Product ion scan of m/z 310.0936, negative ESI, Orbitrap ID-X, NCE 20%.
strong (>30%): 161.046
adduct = [M-H]-
formula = C15H13N5O3
rdbe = 12
groups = methoxy; urea; benzene ring
smiles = c1(=O)nn[nH]c2ccc(NC(=O)Nc3ccc(OC)cc3)cc12
